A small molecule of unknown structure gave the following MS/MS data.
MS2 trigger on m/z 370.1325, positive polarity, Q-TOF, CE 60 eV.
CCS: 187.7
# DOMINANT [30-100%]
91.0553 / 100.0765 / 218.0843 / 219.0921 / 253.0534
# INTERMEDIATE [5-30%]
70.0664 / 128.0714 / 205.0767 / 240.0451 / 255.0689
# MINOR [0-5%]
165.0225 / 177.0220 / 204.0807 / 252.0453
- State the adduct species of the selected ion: [M+H]+
- Elemental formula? C20H20ClN3O2
- Structural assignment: O=C(O)C1CCCN1Cc1nc2cc(Cl)ccc2n1Cc1ccccc1
- Name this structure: 1-[(1-benzyl-5-chloro-1H-1,3-benzodiazol-2-yl)methyl]pyrrolidine-2-carboxylic acid
